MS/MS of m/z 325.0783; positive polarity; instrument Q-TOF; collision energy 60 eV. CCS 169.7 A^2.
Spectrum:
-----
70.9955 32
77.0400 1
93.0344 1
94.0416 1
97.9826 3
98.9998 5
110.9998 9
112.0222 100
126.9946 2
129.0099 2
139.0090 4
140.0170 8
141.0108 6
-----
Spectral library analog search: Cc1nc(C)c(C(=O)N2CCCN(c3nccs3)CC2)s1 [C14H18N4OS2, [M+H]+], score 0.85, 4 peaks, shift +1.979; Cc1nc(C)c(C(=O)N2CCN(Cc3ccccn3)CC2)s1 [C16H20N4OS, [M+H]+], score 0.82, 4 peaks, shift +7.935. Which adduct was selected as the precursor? [M+H]+. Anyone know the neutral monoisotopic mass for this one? 324.0699. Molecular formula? C15H17ClN2O2S. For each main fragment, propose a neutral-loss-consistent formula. 141.0108 C7H6ClO+; 140.0170 C6H6NOS+; 112.0222 C5H6NS+; 110.9998 C6H4Cl+; 98.9998 C5H4Cl+. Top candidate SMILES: Cc1nc(CC(=O)NCC(C)Oc2ccc(Cl)cc2)cs1.
